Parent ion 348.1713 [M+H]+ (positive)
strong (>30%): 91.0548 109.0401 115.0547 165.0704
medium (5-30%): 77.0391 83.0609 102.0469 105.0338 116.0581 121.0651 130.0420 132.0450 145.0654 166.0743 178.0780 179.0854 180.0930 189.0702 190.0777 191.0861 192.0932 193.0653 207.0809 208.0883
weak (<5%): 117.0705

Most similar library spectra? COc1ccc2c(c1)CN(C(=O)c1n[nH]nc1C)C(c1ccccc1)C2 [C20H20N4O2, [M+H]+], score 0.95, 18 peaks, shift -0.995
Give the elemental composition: C21H21N3O2
Compound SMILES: COc1ccc2c(c1)CN(C(=O)c1ccnn1C)C(c1ccccc1)C2
Instrument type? Bruker timsTOF Pro 2
Which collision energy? 60 eV
Collision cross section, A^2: 185.3
